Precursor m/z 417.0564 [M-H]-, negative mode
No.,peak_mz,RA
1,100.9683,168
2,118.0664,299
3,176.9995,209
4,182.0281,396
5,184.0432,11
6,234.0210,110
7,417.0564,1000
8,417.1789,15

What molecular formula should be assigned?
C17H17F3N2O3S2
Molecular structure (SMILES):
c1cc(C(C)N(C)C(=O)c2ccc(SC(F)(F)F)cc2)ccc1S(N)(=O)=O
Which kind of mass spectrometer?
Bruker timsTOF Pro 2
CE:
20/40/60 eV combined
Collision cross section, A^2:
204.4
